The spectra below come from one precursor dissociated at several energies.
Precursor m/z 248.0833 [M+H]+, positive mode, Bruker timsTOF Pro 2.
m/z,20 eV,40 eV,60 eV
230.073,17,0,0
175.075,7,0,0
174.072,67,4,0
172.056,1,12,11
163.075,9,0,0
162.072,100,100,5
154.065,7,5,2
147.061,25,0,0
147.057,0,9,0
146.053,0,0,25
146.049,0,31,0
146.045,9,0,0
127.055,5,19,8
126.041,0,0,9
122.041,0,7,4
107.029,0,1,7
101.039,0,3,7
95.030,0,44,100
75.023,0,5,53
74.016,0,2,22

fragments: 230.073 C12H9FN3O+, 95.030 C6H4F+, 75.023 C6H3+
formula: C12H10FN3O2
smiles: O=C(O)c1nnn(-c2cccc(F)c2)c1C1CC1
